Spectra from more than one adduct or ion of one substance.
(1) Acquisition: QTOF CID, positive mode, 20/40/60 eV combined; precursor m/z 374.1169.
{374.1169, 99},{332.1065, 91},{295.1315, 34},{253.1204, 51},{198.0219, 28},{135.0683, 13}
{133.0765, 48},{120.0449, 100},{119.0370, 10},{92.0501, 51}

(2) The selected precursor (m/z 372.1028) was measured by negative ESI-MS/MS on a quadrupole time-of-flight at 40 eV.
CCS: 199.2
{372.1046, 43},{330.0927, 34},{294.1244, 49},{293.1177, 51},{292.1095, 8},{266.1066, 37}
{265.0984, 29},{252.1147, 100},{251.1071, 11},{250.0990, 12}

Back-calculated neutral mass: 373.1096 from 374.1169 as [M+H]+, 373.1101 from 372.1028 as [M-H]-.
Formula: C18H19N3O4S
Fragments: from the [M-H]- precursor, 330.0927 C16H16N3O3S-; 294.1244 C17H16N3O2-; 293.1177 C17H15N3O2-; 266.1066 C16H14N2O2-; 252.1147 C15H14N3O-
Smiles: CC(=O)N1CCc2cc(NC(=O)c3cccc(NS(C)(=O)=O)c3)ccc21
